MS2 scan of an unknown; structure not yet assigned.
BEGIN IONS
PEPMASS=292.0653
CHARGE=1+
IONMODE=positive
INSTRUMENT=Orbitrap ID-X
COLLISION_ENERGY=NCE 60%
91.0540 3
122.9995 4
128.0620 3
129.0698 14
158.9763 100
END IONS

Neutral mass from [M+H]+: 292.0653 - 1.0073 = 291.0580 Da.
Formula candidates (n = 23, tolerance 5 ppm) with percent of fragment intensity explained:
C16H15Cl2N -0.5 ppm, 100%
C6H13Cl2F2N7 +0.9 ppm, 97%
C10H12F2N3O3P -1.4 ppm, 100%
C11H12ClF2N3O2 -2.0 ppm, 100%
C12H16ClFNO2P -3.8 ppm, 100%
Fragment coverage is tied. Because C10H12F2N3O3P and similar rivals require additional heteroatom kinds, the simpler C16H15Cl2N is chosen (-0.5 ppm; RDBE 9).
Product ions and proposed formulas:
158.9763 C7H5Cl2+, loss of C9H11N
129.0698 C10H9+, loss of C6H7Cl2N
128.0620 C10H8+, loss of C6H8Cl2N
122.9995 C7H4Cl+, loss of C9H12ClN
91.0540 C7H7+, loss of C9H9Cl2N; benzyl/tropylium
For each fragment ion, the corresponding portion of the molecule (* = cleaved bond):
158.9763 *C(*)c1ccc(Cl)c(Cl)c1
129.0698 *C1CCC(*)c2ccccc21
128.0620 *C1CCC(*)c2ccccc21
Answer: Dasotraline; C16H15Cl2N; NC1CCC(c2ccc(Cl)c(Cl)c2)c2ccccc21
What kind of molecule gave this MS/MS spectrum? Benzenoids > Tetralins
